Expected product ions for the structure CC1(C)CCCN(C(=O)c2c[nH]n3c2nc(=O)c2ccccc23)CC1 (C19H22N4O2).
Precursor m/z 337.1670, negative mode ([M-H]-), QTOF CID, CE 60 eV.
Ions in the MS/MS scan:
tall: [210.031, 183.043, 90.010]
medium: [239.059, 184.053, 66.000]
short: [211.041, 139.032]
CCS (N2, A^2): 183.4
